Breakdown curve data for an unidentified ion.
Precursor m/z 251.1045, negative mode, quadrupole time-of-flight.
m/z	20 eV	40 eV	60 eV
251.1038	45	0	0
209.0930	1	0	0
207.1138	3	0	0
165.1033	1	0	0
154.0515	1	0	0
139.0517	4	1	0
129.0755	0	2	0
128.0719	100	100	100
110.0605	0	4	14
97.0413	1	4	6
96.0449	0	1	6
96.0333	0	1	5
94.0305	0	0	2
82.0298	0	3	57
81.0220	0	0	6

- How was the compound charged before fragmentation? [M-H]-
- Molecular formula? C12H16N2O4
- Structure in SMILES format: Cc1cc(CC(=O)NC2CCC(C(=O)O)C2)no1
